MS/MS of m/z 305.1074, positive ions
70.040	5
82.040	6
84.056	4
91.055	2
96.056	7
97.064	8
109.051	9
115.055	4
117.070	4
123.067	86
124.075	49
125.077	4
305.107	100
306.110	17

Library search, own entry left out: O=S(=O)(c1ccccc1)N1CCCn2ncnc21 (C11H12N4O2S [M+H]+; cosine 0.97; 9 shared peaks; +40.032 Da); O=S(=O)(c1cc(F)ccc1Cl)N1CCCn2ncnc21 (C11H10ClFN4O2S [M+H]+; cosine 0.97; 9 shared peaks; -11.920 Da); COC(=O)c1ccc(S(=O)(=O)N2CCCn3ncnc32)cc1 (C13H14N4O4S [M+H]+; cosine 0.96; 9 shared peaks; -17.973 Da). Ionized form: [M+H]+. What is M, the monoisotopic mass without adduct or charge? 304.0994. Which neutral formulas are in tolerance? C9H19F3N4S2 (-0.7 ppm), C12H23Cl2FO3 (-2.3 ppm), C14H16N4O2S (+2.4 ppm), C12H21N2O3PS (-3.0 ppm), C16H14F2N2O2 (-7.3 ppm); 50 CHNOPSFCl formulas within 10 ppm. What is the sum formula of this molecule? C14H16N4O2S. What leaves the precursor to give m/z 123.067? C9H10O2S. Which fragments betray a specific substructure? 91.055 = benzyl/tropylium. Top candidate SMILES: O=S(=O)(c1ccc2c(c1)CCC2)N1CCCn2ncnc21. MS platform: Bruker timsTOF Pro 2. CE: stepped 20/40/60 eV. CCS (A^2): 167.1.
